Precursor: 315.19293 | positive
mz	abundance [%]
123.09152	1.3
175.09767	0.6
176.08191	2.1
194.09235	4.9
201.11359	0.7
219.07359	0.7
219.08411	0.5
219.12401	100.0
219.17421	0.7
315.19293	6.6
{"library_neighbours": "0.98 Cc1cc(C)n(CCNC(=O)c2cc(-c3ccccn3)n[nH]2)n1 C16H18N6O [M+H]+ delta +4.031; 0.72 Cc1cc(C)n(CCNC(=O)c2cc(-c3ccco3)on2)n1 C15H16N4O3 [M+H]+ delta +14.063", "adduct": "[M+H]+", "formula": "C16H22N6O", "fragments": "219.12401 C11H15N4O+", "smiles": "Cc1cc(C)nn1CCNC(=O)c1ccc(N2CCCC2)nn1", "instrument": "Orbitrap ID-X", "collision_energy": "NCE 30%"}
